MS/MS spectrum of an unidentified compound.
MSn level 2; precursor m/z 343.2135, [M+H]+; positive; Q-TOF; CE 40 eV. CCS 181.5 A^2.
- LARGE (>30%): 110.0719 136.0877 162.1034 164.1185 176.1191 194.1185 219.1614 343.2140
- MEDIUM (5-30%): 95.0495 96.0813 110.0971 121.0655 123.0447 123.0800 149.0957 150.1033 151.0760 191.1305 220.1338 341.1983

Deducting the [M+H]+ adduct from the precursor gives 343.2135 - 1.0073 = 342.2062 Da.
Of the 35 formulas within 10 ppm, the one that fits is C19H26N4O2 (+1.9 ppm, RDBE 9).
Proposed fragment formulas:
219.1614 C12H19N4+, loss of C7H8O2
194.1185 C11H16NO2+, loss of C8H11N3
176.1191 C10H14N3+, loss of C9H13NO2
164.1185 C9H14N3+, loss of C10H13NO2
162.1034 C9H12N3+, loss of C10H15NO2
151.0760 C9H11O2+, loss of C10H16N4
136.0877 C7H10N3+, loss of C12H17NO2
110.0971 C7H12N+, loss of C12H15N3O2
110.0719 C5H8N3+, loss of C14H19NO2
Substructure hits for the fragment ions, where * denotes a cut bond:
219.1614 *CCN1CCCC(c2nnc3n2CCC3)C1
176.1191 *CCCC(C*)c1nnc2n1CCC2
151.0760 *CCOc1ccccc1OC
110.0971 *CCN1CCCC(*)C1
Compound: C1(c2nnc3n2CCC3)CCCN(CCOc2ccccc2OC)C1; Formula: C19H26N4O2
